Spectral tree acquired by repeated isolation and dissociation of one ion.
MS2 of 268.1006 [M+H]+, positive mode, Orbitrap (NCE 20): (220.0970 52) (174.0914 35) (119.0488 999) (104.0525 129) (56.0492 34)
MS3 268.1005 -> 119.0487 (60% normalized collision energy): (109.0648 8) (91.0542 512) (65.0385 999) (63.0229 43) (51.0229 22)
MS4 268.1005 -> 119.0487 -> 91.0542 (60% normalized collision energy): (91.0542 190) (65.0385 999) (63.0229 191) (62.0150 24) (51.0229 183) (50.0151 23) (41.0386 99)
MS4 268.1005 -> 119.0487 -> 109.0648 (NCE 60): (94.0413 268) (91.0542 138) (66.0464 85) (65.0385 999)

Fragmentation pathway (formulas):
C13H18NO3S+ -(C5H11NO2S)-> C8H7O+ -(CO)-> C7H7+
Formula: C13H17NO3S
Name: methyl-N-(4-methylbenzoyl)homocysteine
Smiles: CSCCC(NC(=O)c1ccc(C)cc1)C(=O)O
